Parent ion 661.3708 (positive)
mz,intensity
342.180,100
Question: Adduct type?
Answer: [2M+Na]+
Question: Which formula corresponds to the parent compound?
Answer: C17H25N3O3
Question: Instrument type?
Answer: Bruker timsTOF Pro 2
Question: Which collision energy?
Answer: stepped 20/40/60 eV
Question: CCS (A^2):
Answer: 254.3
